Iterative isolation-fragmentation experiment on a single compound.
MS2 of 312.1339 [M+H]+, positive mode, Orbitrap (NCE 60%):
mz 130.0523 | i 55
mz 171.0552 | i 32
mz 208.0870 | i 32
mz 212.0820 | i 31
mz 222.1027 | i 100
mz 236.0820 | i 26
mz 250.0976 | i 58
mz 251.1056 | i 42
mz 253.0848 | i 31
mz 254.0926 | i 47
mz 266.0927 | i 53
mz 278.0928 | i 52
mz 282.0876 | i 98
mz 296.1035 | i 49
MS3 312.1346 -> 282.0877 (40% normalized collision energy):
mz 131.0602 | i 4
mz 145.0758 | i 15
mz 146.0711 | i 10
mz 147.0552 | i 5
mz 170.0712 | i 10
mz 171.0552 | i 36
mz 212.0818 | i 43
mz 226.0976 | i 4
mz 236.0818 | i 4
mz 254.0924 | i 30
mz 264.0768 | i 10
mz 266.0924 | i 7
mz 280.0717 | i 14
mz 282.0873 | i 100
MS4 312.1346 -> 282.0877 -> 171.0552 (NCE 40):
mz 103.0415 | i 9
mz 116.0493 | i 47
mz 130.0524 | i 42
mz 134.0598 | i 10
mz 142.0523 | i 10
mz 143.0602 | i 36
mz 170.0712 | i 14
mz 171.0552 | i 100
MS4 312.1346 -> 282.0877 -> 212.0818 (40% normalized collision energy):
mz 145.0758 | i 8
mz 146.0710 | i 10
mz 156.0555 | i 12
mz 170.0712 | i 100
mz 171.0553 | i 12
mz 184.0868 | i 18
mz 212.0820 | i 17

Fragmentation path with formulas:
C17H18N3O3+ -(C2H6)-> C15H12N3O3+
formula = C17H17N3O3
smiles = COc1cc(Nc2ncnc3ccccc23)cc(OC)c1OC
